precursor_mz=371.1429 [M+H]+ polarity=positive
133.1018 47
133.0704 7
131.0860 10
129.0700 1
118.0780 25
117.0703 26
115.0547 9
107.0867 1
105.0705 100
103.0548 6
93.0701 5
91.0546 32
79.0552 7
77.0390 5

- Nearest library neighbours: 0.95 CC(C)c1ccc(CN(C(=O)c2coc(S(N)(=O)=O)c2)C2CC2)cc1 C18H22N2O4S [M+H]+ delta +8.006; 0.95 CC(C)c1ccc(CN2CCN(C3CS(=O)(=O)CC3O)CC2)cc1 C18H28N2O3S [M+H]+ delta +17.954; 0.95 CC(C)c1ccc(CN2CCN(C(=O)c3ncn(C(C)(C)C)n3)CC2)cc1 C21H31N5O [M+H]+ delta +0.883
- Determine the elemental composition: C20H22N2O3S
- What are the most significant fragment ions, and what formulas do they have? 133.1018 C10H13+, 131.0860 C10H11+, 118.0780 C9H10+, 117.0703 C9H9+, 115.0547 C9H7+, 105.0705 C8H9+, 91.0546 C7H7+, 79.0552 C6H7+
- Structurally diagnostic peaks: 91.0546 = benzyl/tropylium; 77.0390 = phenyl
- Functional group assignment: sulfone; benzene ring
- Inferred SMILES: Cc1ccc(-c2noc(CS(=O)(=O)Cc3ccc(C(C)C)cc3)n2)cc1
- Instrument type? Bruker timsTOF Pro 2
- Which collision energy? 60 eV
- CCS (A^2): 179.5
